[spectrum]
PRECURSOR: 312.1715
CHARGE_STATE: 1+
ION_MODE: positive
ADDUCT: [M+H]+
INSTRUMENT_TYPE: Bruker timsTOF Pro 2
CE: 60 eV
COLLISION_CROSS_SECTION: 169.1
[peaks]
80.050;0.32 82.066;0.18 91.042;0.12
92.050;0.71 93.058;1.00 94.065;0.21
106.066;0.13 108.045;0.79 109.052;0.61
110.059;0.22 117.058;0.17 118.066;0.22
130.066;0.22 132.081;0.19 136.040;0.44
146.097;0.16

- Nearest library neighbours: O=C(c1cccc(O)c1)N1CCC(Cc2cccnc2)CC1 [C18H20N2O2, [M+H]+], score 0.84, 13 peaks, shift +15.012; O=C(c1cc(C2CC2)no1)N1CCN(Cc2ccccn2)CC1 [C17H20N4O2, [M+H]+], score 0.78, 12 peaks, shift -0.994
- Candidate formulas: C13H24F3N3S (-0.3 ppm), C10H23ClFN7O (+1.8 ppm), C18H21N3O2 (+2.7 ppm), C10H25N5O4S (+4.8 ppm); 25 CHNOPSFCl formulas within 10 ppm
- Predicted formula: C18H21N3O2
- Structure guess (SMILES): c1c(C(=O)N2CCC(Cc3cccnc3)CC2)cc(O)nc1C
